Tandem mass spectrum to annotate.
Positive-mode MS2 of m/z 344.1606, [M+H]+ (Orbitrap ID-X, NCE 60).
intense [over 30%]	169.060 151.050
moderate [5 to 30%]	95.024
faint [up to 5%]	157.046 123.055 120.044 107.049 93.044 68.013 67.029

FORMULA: C18H21N3O4
SMILES: CCCCOC(=O)c1ccc(NC(=O)c2cc3n(n2)CCCO3)cc1
